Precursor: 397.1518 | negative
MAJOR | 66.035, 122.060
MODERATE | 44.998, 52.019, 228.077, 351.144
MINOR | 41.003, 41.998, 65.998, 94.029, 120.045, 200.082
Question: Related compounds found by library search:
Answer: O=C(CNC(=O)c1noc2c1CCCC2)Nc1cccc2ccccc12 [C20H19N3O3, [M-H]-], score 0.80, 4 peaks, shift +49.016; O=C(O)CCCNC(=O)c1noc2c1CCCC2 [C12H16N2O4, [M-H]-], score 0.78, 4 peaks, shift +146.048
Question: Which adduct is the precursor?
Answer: [M+HCOO]-
Question: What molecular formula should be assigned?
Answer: C19H20N4O3
Question: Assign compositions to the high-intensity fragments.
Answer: 228.077 C12H10N3O2-, 122.060 C7H8NO-, 120.045 C7H6NO-, 94.029 C5H4NO-, 66.035 C4H4N-, 52.019 C3H2N-, 41.998 CNO-, 41.003 C2HO-
Question: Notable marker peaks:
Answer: 41.998 = cyanate
Question: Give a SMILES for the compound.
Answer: O=C(NCC(O)c1ccc(-n2cccn2)cc1)c1noc2c1CCCC2
Question: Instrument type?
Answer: Orbitrap ID-X, MSn scans merged into one pseudo-MS2
Question: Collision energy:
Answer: NCE 15/20/40/60 merged
